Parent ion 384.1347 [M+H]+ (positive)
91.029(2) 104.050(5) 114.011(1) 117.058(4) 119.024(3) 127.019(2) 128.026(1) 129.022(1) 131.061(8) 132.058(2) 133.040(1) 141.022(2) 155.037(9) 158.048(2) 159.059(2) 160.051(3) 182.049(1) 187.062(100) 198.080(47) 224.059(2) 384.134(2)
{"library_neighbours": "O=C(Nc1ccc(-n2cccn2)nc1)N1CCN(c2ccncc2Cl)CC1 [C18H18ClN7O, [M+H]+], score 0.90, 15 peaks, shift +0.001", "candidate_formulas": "C18H18ClN7O (+3.4 ppm), C10H21F4N5O4S (+6.2 ppm), C16H24ClF2NO5 (-9.6 ppm); 121 CHNOPSFCl formulas within 10 ppm", "formula": "C18H18ClN7O", "fragments": "198.080 C9H13ClN3+, 187.062 C9H7N4O+, 155.037 C7H8ClN2+, 131.061 C8H7N2+, 119.024 C6H3N2O+, 117.058 C8H7N+, 104.050 C7H6N+", "smiles": "O=C(Nc1cccnc1-n1cccn1)N1CCN(c2ccncc2Cl)CC1", "name": "4-(3-chloropyridin-4-yl)-N-[2-(1H-pyrazol-1-yl)pyridin-3-yl]piperazine-1-carboxamide", "instrument": "Bruker timsTOF Pro 2", "collision_energy": "stepped 20/40/60 eV", "ccs": "181.3"}
